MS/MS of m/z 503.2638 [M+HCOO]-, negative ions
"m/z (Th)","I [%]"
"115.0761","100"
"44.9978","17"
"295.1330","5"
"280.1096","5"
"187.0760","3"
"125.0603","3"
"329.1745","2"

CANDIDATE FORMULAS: C23H42F4S2 (-1.8 ppm), C27H38O6 (-2.7 ppm), C22H41F3O4S (-4.7 ppm); 54 CHNOPSFCl formulas within 5 ppm
FORMULA: C27H38O6
FRAGMENTS: 295.1330 C19H19O3-, 280.1096 C18H16O3-, 187.0760 C12H11O2-, 115.0761 C6H11O2-, 44.9978 CHO2-
CLASS: Pregnane steroids
SMILES: C1(O)CC2(C)C(CCC2(O)C(=O)COC(=O)CC(C)(C)C)C2CCC3=CC(=O)C=CC3(C)C12
NAME: prednisolone tebutate
INSTRUMENT: Orbitrap ID-X
COLLISION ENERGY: NCE 60%
